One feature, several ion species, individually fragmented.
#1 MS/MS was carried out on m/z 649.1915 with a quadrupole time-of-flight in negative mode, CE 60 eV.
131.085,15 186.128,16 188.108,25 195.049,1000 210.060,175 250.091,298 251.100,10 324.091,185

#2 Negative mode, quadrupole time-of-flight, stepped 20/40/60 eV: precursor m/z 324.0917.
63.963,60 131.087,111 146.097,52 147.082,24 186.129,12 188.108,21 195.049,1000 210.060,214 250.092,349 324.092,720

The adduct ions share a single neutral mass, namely 325.0994 from 649.1915 as [2M-H]-, 325.0990 from 324.0917 as [M-H]-.
Based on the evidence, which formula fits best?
C15H19NO5S
Main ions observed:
from the [2M-H]- precursor, 324.091 C15H18NO5S-, 250.091 C13H16NO2S-, 210.060 C10H12NO2S-, 195.049 C10H11O2S-
So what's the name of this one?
3-(5,6,7,8-tetrahydronaphthalene-2-sulfonamido)oxolane-3-carboxylic acid
Annotation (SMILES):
O=S(=O)(NC1(C(=O)O)CCOC1)c1ccc2c(c1)CCCC2
